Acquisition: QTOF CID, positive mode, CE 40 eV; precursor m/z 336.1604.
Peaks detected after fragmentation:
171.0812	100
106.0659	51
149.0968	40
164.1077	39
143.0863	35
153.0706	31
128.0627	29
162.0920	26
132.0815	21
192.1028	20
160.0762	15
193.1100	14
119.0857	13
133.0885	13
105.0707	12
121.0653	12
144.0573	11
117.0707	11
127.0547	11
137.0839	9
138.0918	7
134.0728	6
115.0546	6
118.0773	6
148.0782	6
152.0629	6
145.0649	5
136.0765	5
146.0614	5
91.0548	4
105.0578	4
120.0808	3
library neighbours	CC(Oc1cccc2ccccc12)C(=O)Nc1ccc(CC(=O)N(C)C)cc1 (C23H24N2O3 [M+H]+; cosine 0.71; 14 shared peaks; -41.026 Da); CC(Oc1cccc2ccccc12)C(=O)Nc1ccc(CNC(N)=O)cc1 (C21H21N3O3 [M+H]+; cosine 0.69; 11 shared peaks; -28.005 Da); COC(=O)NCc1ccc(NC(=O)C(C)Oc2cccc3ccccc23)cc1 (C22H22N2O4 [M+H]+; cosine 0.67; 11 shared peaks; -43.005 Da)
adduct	[M+H]+
candidate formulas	C21H21NO3 (+2.9 ppm), C19H18FN5 (-4.5 ppm), C16H22ClN5O (+5.5 ppm), C12H24F3NO6 (-7.3 ppm), C11H22ClF4N5 (+9.4 ppm); 43 CHNOPSFCl formulas within 10 ppm
formula	C21H21NO3
fragments	171.0812 C12H11O+; 164.1077 C10H14NO+; 106.0659 C7H8N+
name	N-[4-(methoxymethyl)phenyl]-2-(naphthalen-1-yloxy)propanamide
smiles	COCc1ccc(NC(=O)C(C)Oc2cccc3ccccc23)cc1
